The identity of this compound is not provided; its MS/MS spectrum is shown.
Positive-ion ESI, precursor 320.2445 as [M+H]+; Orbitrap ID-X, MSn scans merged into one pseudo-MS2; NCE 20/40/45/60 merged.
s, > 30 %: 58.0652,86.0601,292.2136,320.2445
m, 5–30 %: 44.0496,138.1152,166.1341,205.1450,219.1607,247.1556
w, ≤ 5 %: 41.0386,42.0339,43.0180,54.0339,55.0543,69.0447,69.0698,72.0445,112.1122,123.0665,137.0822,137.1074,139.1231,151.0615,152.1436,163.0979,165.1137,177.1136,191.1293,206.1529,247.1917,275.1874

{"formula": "C17H29N5O", "smiles": "CC1CC(C)CN(c2nnc(C3CCC3)n2CC(=O)N(C)C)C1"}
